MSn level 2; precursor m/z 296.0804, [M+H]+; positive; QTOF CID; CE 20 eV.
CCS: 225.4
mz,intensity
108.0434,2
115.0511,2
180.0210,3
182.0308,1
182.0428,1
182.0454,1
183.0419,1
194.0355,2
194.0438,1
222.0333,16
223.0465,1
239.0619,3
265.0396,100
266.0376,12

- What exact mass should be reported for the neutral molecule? 295.0739
- Assign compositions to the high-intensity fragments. 265.0396 C10H9N4O3S+, 222.0333 C9H8N3O2S+
- What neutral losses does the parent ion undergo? CH5N (methylamine) to 265.0396
- Molecular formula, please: C11H13N5O3S
- In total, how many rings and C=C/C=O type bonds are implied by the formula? 8
- Suggested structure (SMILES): CNC(=O)NC(=O)CSc1nnc(-c2ccco2)n1C
